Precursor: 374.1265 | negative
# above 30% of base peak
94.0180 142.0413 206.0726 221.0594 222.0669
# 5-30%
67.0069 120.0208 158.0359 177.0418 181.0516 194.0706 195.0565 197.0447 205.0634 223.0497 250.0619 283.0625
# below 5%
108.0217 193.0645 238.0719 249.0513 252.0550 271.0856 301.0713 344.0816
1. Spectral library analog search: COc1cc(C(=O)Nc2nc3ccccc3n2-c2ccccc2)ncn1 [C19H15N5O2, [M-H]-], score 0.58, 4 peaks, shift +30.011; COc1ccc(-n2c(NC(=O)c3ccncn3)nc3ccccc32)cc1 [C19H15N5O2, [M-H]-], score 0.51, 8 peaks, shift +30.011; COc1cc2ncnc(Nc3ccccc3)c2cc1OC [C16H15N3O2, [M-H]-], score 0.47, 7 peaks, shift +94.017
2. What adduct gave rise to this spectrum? [M-H]-
3. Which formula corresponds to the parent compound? C20H17N5O3
4. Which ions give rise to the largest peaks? 250.0619 C14H8N3O2-, 238.0719 C12H8N5O-, 222.0669 C13H8N3O-, 206.0726 C13H8N3-, 194.0706 C12H8N3-, 158.0359 C8H4N3O-, 142.0413 C8H4N3-, 120.0208 C5H2N3O-
5. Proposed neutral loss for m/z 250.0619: C6H8N2O
6. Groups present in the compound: amide; methoxy; benzene ring; imidazole; pyrimidine
7. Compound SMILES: COc1cc(C(=O)Nc2nc3ccccc3n2-c2ccccc2OC)ncn1
8. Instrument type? Bruker timsTOF Pro 2
9. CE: 60 eV
10. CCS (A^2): 190.4
